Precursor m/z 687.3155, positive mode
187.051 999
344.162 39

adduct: [2M+H]+
neutral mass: 343.1532
formula: C18H21N3O4
fragments: 344.162 C18H22N3O4+, 187.051 C10H7N2O2+
smiles: Cc1nc(-c2cccc(C(=O)N3CCCC(CCC(=O)O)C3)c2)no1
name: 3-{1-[3-(5-methyl-1,2,4-oxadiazol-3-yl)benzoyl]piperidin-3-yl}propanoic acid
instrument: Bruker timsTOF Pro 2
collision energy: 60 eV
ccs: 252.1
